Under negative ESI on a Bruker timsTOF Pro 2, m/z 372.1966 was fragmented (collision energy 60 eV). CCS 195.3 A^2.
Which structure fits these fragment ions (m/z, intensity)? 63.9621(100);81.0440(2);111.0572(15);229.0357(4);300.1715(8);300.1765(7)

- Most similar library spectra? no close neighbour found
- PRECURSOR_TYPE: [M-H]-
- Elemental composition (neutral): C17H31N3O4S
- MS2 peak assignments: 300.1765 C14H26N3O2S-; 111.0572 C5H7N2O-; 63.9621 O2S-
- RDB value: 4
- Canonical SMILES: CCOC(=O)N1CCN(S(=O)(=O)NC2CC3CCC2(C)C3(C)C)CC1
